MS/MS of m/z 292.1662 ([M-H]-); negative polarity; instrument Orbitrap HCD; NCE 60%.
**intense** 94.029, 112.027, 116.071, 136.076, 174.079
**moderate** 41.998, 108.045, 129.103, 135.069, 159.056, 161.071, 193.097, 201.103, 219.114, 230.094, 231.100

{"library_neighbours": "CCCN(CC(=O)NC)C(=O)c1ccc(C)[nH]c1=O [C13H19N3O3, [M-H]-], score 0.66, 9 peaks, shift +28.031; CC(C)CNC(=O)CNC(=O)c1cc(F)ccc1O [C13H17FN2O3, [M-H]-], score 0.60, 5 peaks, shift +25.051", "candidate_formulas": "C10H24ClN7O (+1.3 ppm), C15H23N3O3 (-1.6 ppm), C9H24N7O2P (+1.9 ppm); 7 CHNOPSFCl formulas within 5 ppm", "formula": "C15H23N3O3", "smiles": "CNC(=O)C(NC(=O)c1ccc(C(C)C)[nH]c1=O)C(C)C", "name": "(2S)-N,3-dimethyl-2-{[2-oxo-6-(propan-2-yl)-1,2-dihydropyridin-3-yl]formamido}butanamide"}
